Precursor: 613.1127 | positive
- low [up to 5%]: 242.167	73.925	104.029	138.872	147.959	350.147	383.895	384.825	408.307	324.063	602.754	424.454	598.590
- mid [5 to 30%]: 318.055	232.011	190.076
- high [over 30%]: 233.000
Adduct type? [2M+Na]+
Anyone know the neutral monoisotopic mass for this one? 295.0611
Determine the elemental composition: C14H14ClNO4
Q: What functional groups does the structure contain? carboxylic acid, amide, benzene ring, furan, aryl chloride
Inferred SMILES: Cc1c(C(=O)NC(C)(C)C(=O)O)oc2c(Cl)cccc12
MS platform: Bruker timsTOF Pro 2
Which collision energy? 60 eV
CCS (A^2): 292.0
